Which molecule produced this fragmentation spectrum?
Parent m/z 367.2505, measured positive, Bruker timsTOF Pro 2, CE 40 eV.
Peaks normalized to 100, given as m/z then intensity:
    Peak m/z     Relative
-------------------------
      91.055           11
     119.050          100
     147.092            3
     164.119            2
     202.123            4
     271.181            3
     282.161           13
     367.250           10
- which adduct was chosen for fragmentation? [M+H]+
- Neutral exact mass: 366.2420
- Give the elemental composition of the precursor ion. C22H31N4O+
- Which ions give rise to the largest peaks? 282.161 C17H20N3O+; 119.050 C8H7O+; 91.055 C7H7+
- Peak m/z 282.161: C17H20N3O+
- Neutral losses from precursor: C5H11N (piperidine) to 282.161
- Class-specific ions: 91.055 = benzyl/tropylium
- Formula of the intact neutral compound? C22H30N4O
- How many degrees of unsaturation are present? 10
- Groups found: amide, tertiary amine, benzene ring, piperidine, pyrazole
- Molecular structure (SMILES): Cn1nccc1C1CCCN(Cc2cccc(C(=O)N3CCCCC3)c2)C1
